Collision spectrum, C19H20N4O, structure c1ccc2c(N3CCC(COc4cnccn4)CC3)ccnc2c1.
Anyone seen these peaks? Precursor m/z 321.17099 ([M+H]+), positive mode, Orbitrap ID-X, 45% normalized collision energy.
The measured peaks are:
over 30%	225.13831, 321.17032
5 to 30%	157.07564, 169.07579, 171.09146, 196.09912, 197.10702
up to 5%	69.06965, 129.05705, 155.05992, 183.09151, 195.09131
